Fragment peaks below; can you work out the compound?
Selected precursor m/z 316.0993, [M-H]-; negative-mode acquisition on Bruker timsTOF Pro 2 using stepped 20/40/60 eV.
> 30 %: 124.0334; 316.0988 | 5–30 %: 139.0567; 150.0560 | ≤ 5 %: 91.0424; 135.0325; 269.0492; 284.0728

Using [M-H]-, the arithmetic 316.0993 + 1.0073 gives 317.1066 Da for M.
formula_candidates=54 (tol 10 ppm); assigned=C17H16FNO4; error=+0.8 ppm; rdbe=10
Reading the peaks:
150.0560 C8H8NO2-, loss of C9H7FO2
139.0567 C8H8FO-, loss of C9H7NO3
124.0334 C7H5FO-, loss of C10H10NO3
Explained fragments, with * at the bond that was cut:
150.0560 *Nc1ccc(C(=O)OC)cc1
139.0567 *Cc1ccc(OC)c(F)c1
124.0334 *c1ccc(OC)c(F)c1
The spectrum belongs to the C17H16FNO4 compound COC(=O)c1ccc(NC(=O)Cc2ccc(OC)c(F)c2)cc1.
